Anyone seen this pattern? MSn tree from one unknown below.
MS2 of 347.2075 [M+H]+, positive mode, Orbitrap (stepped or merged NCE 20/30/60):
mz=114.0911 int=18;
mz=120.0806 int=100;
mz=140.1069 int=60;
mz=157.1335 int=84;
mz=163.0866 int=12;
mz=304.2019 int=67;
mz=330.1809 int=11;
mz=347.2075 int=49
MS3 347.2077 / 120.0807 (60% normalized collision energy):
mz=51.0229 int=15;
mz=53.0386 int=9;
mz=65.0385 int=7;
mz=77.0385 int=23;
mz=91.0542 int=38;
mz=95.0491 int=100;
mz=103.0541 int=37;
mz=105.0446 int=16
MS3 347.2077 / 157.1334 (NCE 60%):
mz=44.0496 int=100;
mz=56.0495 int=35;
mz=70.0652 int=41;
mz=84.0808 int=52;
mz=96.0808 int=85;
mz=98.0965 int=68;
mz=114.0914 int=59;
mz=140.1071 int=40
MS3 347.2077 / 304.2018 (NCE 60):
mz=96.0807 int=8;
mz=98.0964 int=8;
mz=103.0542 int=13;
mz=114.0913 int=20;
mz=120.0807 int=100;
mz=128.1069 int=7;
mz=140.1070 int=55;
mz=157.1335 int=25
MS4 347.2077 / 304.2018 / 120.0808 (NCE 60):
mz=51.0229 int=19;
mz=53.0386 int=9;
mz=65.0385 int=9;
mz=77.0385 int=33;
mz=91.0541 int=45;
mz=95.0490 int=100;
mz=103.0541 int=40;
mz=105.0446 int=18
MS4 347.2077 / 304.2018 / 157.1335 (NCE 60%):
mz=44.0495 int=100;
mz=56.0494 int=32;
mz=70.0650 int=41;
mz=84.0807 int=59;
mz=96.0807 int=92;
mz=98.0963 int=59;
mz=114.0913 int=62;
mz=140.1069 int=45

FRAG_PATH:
C18H27N4O3+, minus C10H17N3O3 gives C8H10N+
C18H27N4O3+, minus C10H10N2O2 gives C8H17N2O+
C18H27N4O3+, minus CHNO gives C17H26N3O2+, minus C9H16N2O2 gives C8H10N+
C18H27N4O3+, minus CHNO gives C17H26N3O2+, minus C9H9NO gives C8H17N2O+
FORMULA: C18H26N4O3
SMILES: NC(=O)NC(Cc1ccccc1)C(=O)NCC1CN2CCCC2CO1
